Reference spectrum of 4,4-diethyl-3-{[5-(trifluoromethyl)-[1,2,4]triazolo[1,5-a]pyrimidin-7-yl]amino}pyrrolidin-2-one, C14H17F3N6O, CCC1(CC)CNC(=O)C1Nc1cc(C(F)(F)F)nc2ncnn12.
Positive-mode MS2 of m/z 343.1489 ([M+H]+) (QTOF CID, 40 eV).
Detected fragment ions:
97.102 [2](C7H13+) 140.108 [5](C8H14NO+) 184.044 [5] 189.039 [3](C6H4F3N4+) 204.050 [58](C6H5F3N5+) 216.050 [3](C7H5F3N5+) 286.128 [100](C12H15F3N5+) 343.150 [11](C14H18F3N6O+)
